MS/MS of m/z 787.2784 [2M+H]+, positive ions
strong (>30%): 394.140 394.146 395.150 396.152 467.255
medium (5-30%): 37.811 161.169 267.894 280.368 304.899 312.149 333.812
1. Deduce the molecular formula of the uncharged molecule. C18H23N3O5S
2. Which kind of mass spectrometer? Bruker timsTOF Pro 2
3. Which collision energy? 20 eV
4. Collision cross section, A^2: 260.4
